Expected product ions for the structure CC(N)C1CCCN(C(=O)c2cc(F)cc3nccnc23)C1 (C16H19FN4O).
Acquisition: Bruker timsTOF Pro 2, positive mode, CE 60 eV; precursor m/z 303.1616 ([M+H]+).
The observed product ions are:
175.034, int 239 / 165.047, int 25 / 147.036, int 1000 [C8H4FN2+] / 127.029, int 49 [C8H3N2+] / 120.025, int 410 / 100.019, int 85
